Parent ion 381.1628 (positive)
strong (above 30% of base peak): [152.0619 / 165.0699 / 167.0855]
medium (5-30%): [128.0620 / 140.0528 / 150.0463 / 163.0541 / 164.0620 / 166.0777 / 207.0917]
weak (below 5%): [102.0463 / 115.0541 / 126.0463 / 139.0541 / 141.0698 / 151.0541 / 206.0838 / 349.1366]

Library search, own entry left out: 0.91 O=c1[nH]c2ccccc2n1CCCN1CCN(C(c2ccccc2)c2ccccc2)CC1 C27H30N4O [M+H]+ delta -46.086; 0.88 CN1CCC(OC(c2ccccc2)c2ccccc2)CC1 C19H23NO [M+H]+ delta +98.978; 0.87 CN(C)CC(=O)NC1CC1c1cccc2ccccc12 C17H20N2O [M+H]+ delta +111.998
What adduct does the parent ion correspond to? [M+H]+
Neutral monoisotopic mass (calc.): 380.1558
Q: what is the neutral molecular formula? C22H24N2O2S
Top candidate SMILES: COC(CNC(=O)NC(c1ccccc1)c1ccccc1)c1ccc(C)s1
Instrument: Orbitrap ID-X, MSn scans merged into one pseudo-MS2
CE: stepped or merged NCE 20/30/40/60
